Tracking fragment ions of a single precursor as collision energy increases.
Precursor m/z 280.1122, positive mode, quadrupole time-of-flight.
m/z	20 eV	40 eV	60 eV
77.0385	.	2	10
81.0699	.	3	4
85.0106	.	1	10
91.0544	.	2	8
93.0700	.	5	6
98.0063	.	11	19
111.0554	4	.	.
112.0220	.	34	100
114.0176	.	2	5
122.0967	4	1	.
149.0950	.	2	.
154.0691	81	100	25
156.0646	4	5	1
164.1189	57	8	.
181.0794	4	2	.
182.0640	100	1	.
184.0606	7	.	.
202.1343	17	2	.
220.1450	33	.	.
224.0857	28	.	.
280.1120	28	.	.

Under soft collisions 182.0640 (C9H12NOS+) leads; under hard collisions 112.0220 (C5H6NS+) leads.
Adduct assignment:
[M+H]+
Which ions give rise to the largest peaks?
224.0857 C10H14N3OS+, 182.0640 C9H12NOS+, 154.0691 C8H12NS+, 112.0220 C5H6NS+, 98.0063 C4H4NS+
Formula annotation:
C13H17N3O2S
Annotated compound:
3-[(5-ethyl-1,2,4-oxadiazol-3-yl)methyl]-6-methyl-2,3,4,5,6,7-hexahydro-1,3-benzothiazol-2-one
Inferred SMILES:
CCc1nc(Cn2c3c(sc2=O)CC(C)CC3)no1
